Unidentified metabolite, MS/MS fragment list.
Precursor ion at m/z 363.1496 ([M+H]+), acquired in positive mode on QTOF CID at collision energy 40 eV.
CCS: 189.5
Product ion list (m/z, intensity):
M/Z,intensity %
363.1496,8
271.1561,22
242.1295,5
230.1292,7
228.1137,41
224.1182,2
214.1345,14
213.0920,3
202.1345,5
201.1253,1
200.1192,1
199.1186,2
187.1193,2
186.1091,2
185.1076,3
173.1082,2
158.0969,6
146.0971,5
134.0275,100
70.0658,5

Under [M+H]+, neutral M equals 363.1496 - 1.0073 = 362.1423 Da.
Formula: C17H22N4O3S, +2.9 ppm, RDBE 9 (one of 93 candidates at 10 ppm).
Interpreting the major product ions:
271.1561 C15H19N4O+, loss of C2H4O2S
242.1295 C14H16N3O+, loss of C3H7NO2S
230.1292 C13H16N3O+, loss of C4H7NO2S
228.1137 C13H14N3O+, loss of C4H9NO2S
214.1345 C13H16N3+, loss of C4H7NO3S
202.1345 C12H16N3+, loss of C5H7NO3S
185.1076 C12H13N2+, loss of C5H10N2O3S
134.0275 C4H8NO2S+, loss of C13H15N3O
70.0658 C4H8N+, loss of C13H15N3O3S
It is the C17H22N4O3S compound drawn as Cc1ccc(C)c(-n2ncc(NC(=O)CN3CCCS3(=O)=O)c2C)c1.
